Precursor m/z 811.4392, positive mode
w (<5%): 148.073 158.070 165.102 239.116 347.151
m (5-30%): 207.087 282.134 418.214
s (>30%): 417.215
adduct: [2M+Na]+
formula: C24H30N2O3
fragments: 417.215 C24H30N2NaO3+, 239.116 C13H16N2NaO+
rdbe: 11
smiles: O=C(C)N1CCC(NC(=O)C(Oc2cccc(C(C)C)c2)c2ccccc2)CC1
name: N-(1-acetylpiperidin-4-yl)-2-phenyl-2-[3-(propan-2-yl)phenoxy]acetamide
instrument: Bruker timsTOF Pro 2
collision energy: 20/40/60 eV combined
ccs: 286.4
